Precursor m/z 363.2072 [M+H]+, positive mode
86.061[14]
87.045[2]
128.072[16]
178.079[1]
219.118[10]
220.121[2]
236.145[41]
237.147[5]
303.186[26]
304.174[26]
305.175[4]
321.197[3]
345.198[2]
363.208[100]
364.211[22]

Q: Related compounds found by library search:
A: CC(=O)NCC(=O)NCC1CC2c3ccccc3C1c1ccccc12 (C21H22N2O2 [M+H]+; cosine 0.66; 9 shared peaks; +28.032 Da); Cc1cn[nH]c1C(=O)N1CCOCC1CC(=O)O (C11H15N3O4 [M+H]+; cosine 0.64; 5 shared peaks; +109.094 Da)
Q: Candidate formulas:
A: C16H31F4O2P (+0.4 ppm), C10H25F3N8O3 (-0.7 ppm), C23H26N2O2 (+1.4 ppm), C18H24F2N6 (-8.6 ppm), C15H27FN4O5 (+9.3 ppm); 44 CHNOPSFCl formulas within 10 ppm
Q: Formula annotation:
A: C23H26N2O2
Q: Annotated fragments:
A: 303.186 C21H23N2+; 236.145 C17H18N+; 219.118 C17H15+; 128.072 C6H10NO2+; 86.061 C4H8NO+
Q: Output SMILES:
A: CC(=O)NCCCC(=O)NCC1CC2c3ccccc3C1c1ccccc12
Q: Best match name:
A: 4-acetamido-N-({tetracyclo[6.6.2.0^{2,7}.0^{9,14}]hexadeca-2,4,6,9,11,13-hexaen-15-yl}methyl)butanamide
Q: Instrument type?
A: Bruker timsTOF Pro 2
Q: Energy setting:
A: 20 eV
Q: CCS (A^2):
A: 191.3
